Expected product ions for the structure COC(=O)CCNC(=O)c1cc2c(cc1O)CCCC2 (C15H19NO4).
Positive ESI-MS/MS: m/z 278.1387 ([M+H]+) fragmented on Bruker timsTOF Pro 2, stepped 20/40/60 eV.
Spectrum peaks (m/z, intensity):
91.054 [10%] C7H7+
104.068 [3%]
107.049 [5%] C7H7O+
117.070 [3%] C9H9+
119.086 [4%] C9H11+
128.062 [2%] C10H8+
132.057 [4%] C9H8O+
175.076 [100%] C11H11O2+
278.139 [3%] C15H20NO4+
